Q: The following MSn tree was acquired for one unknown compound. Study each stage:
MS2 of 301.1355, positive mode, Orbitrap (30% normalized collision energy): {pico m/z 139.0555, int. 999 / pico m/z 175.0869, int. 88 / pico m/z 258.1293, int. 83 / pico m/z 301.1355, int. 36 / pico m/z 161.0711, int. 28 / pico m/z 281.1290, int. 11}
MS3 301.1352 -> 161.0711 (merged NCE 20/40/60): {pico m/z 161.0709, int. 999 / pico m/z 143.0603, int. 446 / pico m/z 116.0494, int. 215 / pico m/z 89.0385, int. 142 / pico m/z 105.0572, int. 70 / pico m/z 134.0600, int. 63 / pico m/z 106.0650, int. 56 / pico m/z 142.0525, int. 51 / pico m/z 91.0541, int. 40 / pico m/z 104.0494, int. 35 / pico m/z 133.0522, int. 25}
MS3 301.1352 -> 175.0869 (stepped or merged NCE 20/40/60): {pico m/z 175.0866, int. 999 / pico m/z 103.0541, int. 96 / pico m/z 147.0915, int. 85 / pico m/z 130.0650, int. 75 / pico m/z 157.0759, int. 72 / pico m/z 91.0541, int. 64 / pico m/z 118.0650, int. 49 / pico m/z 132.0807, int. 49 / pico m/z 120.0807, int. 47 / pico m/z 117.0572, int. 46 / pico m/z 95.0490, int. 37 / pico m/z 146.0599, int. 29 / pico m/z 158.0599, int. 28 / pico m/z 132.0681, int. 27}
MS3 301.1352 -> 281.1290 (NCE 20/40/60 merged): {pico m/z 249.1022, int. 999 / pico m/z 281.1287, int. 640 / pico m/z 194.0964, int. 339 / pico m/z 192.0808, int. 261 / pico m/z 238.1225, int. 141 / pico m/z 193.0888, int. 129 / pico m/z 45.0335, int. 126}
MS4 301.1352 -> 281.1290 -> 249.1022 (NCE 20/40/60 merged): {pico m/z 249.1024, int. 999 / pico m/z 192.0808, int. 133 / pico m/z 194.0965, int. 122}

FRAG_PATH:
C17H18FN2O2+ -(C8H9FO)-> C9H9N2O+
C17H18FN2O2+ -(C7H7FO)-> C10H11N2O+
C17H18FN2O2+ -(FH)-> C17H17N2O2+ -(CH4O)-> C16H13N2O+
- What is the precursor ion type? [M+H]+
- Molecular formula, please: C17H17FN2O2
- Which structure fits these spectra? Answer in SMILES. COc1cccc(CNc2ccc3c(c2)C(=O)NCC3)c1F
